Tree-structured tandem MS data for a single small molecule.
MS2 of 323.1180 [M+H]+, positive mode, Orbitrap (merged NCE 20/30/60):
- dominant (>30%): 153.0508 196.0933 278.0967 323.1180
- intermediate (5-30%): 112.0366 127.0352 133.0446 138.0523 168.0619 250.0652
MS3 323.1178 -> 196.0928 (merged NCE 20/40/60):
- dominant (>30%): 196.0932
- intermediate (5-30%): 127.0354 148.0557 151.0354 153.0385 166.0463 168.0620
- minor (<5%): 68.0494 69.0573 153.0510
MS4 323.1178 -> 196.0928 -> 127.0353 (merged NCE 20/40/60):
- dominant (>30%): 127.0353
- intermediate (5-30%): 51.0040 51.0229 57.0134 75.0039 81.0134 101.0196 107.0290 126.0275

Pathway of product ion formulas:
C14H16F5N2O+ -(C3H4F3NO)-> C11H12F2N+ -(C4H7N)-> C7H5F2+
1. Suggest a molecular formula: C14H15F5N2O
2. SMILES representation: NC1CCC(c2cccc(F)c2F)CN(CC(F)(F)F)C1=O
3. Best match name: (3R,6S)-3-Amino-6-(2,3-difluorophenyl)-1-(2,2,2-trifluoroethyl)azepan-2-one
